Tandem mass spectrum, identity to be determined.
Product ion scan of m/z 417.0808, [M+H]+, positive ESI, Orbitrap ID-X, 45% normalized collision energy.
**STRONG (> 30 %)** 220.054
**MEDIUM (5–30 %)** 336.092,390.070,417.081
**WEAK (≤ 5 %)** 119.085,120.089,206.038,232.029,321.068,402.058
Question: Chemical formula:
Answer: C17H16N6O3S2
Question: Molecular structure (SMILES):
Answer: CN1C(=O)c2sccc2N(C)c2nc(Nc3ccc(S(N)(=O)=O)cc3)ncc21
Question: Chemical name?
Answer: XMU-MP-1
